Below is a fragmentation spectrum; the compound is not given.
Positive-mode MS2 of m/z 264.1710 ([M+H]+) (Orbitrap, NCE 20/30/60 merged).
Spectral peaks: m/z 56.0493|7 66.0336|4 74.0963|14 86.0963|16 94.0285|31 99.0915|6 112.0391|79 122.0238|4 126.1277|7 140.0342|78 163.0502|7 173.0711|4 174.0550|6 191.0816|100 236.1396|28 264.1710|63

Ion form [M+H]+; neutral M computed as 264.1710 - 1.0073 = 263.1637.
The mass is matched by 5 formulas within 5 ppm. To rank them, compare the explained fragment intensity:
C14H21N3O2 +1.3 ppm, 78%
C7H21N9S -1.3 ppm, 19%
C9H22ClN7 +4.6 ppm, 14%
Checked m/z 94.0285 again - fits C5H4NO+ under C14H21N3O2, nothing fits under C7H21N9S.
On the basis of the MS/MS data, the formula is C14H21N3O2 (+1.3 ppm; 6 rings and double bonds).
Fragment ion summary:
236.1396 C12H18N3O2+, loss of ethylene (C2H4)
191.0816 C10H11N2O2+, loss of diethylamine (C4H11N)
174.0550 C10H8NO2+, loss of C4H14N2
163.0502 C8H7N2O2+, loss of C6H15N
126.1277 C8H16N+, loss of C6H6N2O2
94.0285 C5H4NO+, loss of C9H18N2O
86.0963 C5H12N+, loss of C9H10N2O2
74.0963 C4H12N+, loss of C10H10N2O2
56.0493 C3H6N+, loss of C11H16N2O2
Record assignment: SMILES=CCN(CC)C1CCN(C(=O)c2cccc(=O)[nH]2)C1; formula=C14H21N3O2
